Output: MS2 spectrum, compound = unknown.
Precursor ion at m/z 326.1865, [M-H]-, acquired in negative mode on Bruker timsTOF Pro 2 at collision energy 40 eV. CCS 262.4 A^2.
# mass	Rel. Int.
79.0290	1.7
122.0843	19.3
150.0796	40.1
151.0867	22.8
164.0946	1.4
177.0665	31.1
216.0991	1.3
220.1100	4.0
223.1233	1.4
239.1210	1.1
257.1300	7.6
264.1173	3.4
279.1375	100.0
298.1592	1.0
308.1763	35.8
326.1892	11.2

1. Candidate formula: C19H25N3O2
2. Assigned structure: CCN(Cc1cccc(C)c1)C(=O)c1c(C)nc(C(C)C)[nH]c1=O
